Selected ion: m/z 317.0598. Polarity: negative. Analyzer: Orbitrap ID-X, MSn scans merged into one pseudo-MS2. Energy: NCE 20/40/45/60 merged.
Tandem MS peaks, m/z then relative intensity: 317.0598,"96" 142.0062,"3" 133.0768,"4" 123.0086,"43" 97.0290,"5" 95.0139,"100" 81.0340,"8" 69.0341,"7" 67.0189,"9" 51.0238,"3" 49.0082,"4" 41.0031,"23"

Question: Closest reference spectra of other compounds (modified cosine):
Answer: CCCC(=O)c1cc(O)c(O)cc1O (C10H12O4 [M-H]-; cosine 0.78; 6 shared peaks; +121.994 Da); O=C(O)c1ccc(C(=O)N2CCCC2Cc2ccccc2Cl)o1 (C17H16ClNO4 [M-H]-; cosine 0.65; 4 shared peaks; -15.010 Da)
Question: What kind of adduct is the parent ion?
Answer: [M-H]-
Question: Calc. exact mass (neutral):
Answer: 318.0674
Question: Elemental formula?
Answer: C15H14N2O4S
Question: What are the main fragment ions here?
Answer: 133.0768 C8H9N2-, 81.0340 C5H5O-
Question: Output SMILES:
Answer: O=S(=O)(Nc1cnc2c(c1)CCC2)c1cccc2c1OCO2
